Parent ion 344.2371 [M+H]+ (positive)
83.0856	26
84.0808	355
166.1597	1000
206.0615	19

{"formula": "C17H33N3O2S", "fragments": "166.1597 C11H20N+; 84.0808 C5H10N+", "smiles": "C1CN(S(C)(=O)=O)CCC1NC1CCCN(C2CCCCC2)C1", "instrument": "Bruker timsTOF Pro 2", "collision_energy": "40 eV", "ccs": "176.8"}
